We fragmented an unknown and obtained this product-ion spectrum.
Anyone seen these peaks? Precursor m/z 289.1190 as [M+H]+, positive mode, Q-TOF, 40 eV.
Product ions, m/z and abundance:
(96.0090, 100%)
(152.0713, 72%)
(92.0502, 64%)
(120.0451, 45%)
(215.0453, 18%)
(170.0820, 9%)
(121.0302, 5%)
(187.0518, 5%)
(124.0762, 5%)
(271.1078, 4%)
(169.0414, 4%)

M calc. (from [M+H]+): 289.1190 - 1.0073 = 288.1117 Da
Searched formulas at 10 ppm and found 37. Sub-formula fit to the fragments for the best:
C8H16N8O2S +0.1 ppm, 100%
C15H16N2O4 +2.5 ppm, 100%
C9H17N6O3P +6.1 ppm, 100%
C8H13FN8O3 +7.8 ppm, 100%
Tie-break: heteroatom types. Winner C15H16N2O4 (+2.5 ppm, RDBE 9); runner-up C8H16N8O2S needs more element kinds.
Sub-formulas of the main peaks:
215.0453 C11H7N2O3+, loss of C4H10O
152.0713 C8H10NO2+, loss of C7H7NO2
120.0451 C7H6NO+, loss of C8H11NO3
96.0090 C4H2NO2+, loss of C11H15NO2
92.0502 C6H6N+, loss of C9H11NO4
Here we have 3-(2-tert-butyl-1,3-oxazole-4-amido)benzoic acid, C15H16N2O4, whose SMILES is CC(C)(C)c1nc(C(=O)Nc2cccc(C(=O)O)c2)co1.
